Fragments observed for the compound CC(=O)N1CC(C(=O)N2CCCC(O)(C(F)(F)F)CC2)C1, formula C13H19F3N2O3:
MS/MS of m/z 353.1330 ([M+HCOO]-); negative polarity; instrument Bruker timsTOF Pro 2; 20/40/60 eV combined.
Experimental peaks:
• 353.132 8
• 307.127 7 C13H18F3N2O3-
• 237.125 100 C12H17N2O3-
• 195.113 11 C10H15N2O2-
• 141.067 8 C6H9N2O2-
• 99.056 7 C4H7N2O-
• 95.050 2 C6H7O-
CCS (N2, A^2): 174.9
